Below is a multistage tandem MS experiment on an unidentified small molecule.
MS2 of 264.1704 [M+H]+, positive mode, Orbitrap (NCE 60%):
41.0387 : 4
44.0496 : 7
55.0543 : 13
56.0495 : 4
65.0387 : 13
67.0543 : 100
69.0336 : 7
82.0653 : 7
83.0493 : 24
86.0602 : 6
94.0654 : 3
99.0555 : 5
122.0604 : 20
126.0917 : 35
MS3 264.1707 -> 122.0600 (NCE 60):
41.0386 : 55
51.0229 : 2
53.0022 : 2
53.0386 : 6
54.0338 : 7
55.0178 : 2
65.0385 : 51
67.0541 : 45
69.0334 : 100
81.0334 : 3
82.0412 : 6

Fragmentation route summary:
C14H22N3O2+ -(C7H14N2O)-> C7H8NO+
Elemental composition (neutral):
C14H21N3O2
Enter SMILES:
CC1(C)CC(=O)NCCN1Cc1ncc(C2CC2)o1
